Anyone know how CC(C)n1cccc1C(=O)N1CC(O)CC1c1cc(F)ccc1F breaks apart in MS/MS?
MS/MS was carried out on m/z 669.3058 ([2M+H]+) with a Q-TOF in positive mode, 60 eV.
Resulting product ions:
86.024[19] (C3H4NO2+)
94.029[18] (C5H4NO+)
136.077[100]
141.050[19] (C8H7F2+)
153.065[4] (C7H9N2O2+)
165.051[18] (C10H7F2+)
182.077[20] (C10H10F2N+)
182.086[10]
200.088[37] (C10H12F2NO+)
226.067[18] (C11H10F2NO2+)
293.109[48] (C15H15F2N2O2+)
